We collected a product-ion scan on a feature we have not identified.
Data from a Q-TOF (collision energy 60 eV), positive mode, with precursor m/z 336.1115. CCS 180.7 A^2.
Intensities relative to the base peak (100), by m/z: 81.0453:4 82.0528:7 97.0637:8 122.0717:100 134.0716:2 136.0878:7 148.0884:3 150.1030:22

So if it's [M+NH4]+, the molecule itself is 336.1115 - 18.0338 = 318.0777 Da.
Candidates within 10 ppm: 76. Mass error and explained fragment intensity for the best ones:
C15H7FN8 -0.3 ppm, 100%
C11H12F2N4O5 +0.3 ppm, 100%
C17H10F4N2 -1.1 ppm, 100%
C12H13F3N4OS +4.6 ppm, 100%
C22H10N2O -5.2 ppm, 100%
Product-ion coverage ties C12H13F3N4OS with C15H7FN8; formula assigned as C12H13F3N4OS (+4.6 ppm, RDBE 7).
Annotated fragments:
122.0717 C6H8N3+, loss of C6H9F3N2OS
82.0528 C4H6N2+, loss of C8H11F3N3OS
81.0453 C4H5N2+, loss of C8H12F3N3OS
Structural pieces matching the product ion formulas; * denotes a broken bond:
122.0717 *Cn1ccnc1CN(*)C
Taken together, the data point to N,4-dimethyl-N-{[1-(2,2,2-trifluoroethyl)-1H-imidazol-2-yl]methyl}-1,3-thiazole-5-carboxamide (C12H13F3N4OS; Cc1ncsc1C(=O)N(C)Cc1nccn1CC(F)(F)F).
